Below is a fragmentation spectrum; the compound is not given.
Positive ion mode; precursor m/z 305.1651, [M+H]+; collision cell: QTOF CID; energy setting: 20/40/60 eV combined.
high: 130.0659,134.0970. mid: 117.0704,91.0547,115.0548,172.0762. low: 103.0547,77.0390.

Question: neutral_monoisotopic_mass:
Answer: 304.1576
Question: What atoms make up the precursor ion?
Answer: C20H21N2O+
Question: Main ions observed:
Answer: 134.0970 C9H12N+; 130.0659 C9H8N+; 117.0704 C9H9+
Question: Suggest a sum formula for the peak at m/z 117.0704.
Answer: C9H9+
Question: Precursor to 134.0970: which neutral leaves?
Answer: C11H9NO
Question: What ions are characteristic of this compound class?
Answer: 130.0659 = indolylmethyl (quinolinium), 91.0547 = benzyl/tropylium, 77.0390 = phenyl
Question: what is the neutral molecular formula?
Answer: C20H20N2O
Question: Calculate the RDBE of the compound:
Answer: 12
Question: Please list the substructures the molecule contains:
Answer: amide; benzene ring; indole
Question: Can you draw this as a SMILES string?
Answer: O=C(CCc1c[nH]c2ccccc12)NC1CC1c1ccccc1
Question: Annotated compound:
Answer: 3-(1H-indol-3-yl)-N-(2-phenylcyclopropyl)propanamide
